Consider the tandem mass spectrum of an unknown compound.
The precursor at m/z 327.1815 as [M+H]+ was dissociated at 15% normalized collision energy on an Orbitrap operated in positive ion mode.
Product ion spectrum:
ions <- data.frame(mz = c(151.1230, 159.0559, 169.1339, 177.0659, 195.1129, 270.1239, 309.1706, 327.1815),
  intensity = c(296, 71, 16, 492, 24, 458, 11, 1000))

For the [M+H]+ case the neutral comes to 327.1815 - 1.0073 = 326.1742 Da.
A 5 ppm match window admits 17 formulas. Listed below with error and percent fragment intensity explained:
C18H22N4O2 -0.2 ppm, 95%
C9H24FN8O2P -0.5 ppm, 64%
C11H22N10S -2.3 ppm, 55%
C15H23FN4O3 -3.7 ppm, 61%
The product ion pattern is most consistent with C18H22N4O2 (mass error -0.2 ppm, RDBE 10).
The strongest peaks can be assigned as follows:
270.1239 C15H16N3O2+, loss of C3H7N
159.0559 C9H7N2O+, loss of C9H16N2O
151.1230 C9H15N2+, loss of C9H8N2O2
Product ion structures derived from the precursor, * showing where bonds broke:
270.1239 *C(=O)C1CCCN(C(=O)c2cc(C)cc3cn[nH]c23)C1
159.0559 *C(=O)c1cc(C)cc2cn[nH]c12
Structure: Cc1cc(C(=O)N2CCCC(C(=O)NC3CC3)C2)c2[nH]ncc2c1 (C18H22N4O2).
